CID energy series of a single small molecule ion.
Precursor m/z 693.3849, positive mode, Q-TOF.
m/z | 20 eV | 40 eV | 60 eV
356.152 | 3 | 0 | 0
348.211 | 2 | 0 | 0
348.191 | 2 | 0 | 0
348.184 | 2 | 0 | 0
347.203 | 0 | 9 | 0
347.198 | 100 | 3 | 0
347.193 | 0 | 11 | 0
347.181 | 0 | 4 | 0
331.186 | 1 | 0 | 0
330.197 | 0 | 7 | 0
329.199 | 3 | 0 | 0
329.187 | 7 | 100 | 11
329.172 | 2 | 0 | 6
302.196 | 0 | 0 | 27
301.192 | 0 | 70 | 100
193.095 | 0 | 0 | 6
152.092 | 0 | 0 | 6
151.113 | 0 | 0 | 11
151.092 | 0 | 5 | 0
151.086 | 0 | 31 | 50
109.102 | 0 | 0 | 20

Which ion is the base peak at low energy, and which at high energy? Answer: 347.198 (C19H27N2O4+) and 301.192 (C18H25N2O2+), respectively.
Precursor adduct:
[2M+H]+
Determine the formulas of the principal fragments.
347.198 C19H27N2O4+, 329.187 C19H25N2O3+, 301.192 C18H25N2O2+, 151.113 C10H15O+, 151.086 C8H11N2O+, 109.102 C8H13+
Formula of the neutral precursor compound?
C19H26N2O4
Structure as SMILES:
CC(=O)Nc1ccc(NC(=O)C(C)(CC(=O)O)C2CCCCC2)cc1
